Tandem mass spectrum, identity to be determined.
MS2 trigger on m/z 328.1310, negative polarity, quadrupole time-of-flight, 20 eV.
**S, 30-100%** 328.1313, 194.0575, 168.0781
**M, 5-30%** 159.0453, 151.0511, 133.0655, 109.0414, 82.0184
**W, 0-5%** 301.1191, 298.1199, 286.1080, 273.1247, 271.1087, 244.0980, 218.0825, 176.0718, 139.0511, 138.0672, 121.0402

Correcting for [M-H]-, the parent compound comes out at 328.1310 + 1.0073 = 329.1383 Da.
Exam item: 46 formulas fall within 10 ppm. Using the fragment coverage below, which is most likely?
C10H19N9O2S +0.1 ppm, 100%
C17H19N3O4 +2.2 ppm, 100%
C12H20ClN7O2 +4.8 ppm, 100%
C11H20N7O3P +5.3 ppm, 100%
Candidate C17H19N3O4 preferred (+2.2 ppm, RDBE 10); candidates such as C10H19N9O2S achieve the same coverage only with more heteroatom kinds.
Given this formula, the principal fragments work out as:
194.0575 C8H8N3O3-, loss of C9H10O
168.0781 C7H10N3O2-, loss of C10H8O2
159.0453 C10H7O2-, loss of C7H11N3O2
151.0511 C7H7N2O2-, loss of C10H11NO2
133.0655 C9H9O-, loss of C8H9N3O3
109.0414 C5H5N2O-, loss of C12H13NO3
82.0184 C3H2N2O-, loss of C14H16NO3
The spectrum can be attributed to 2-(1,3-dihydro-2-benzofuran-5-yl)-N-[(3S,4S)-4-(1H-pyrazol-4-yloxy)oxolan-3-yl]acetamide, C17H19N3O4, O=C(Cc1ccc2c(c1)COC2)NC1COCC1Oc1cn[nH]c1.
